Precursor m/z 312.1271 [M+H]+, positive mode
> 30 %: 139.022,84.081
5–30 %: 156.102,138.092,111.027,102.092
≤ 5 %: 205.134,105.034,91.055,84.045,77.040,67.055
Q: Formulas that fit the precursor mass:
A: C8H21N7O2S2 (0.0 ppm), C15H21NO4S (+2.2 ppm), C8H16ClF2N9 (+4.2 ppm), C16H14FN5O (+5.1 ppm); 34 CHNOPSFCl formulas within 10 ppm
Q: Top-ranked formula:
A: C15H21NO4S
Q: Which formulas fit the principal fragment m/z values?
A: 139.022 C7H7OS+, 138.092 C8H12NO+, 84.081 C5H10N+
Q: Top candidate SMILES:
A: Cc1ccc(S(=O)(=O)CCC(=O)N2CCC(O)CC2)cc1
Q: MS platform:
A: Bruker timsTOF Pro 2
Q: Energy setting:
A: 40 eV
Q: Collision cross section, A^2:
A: 174.6
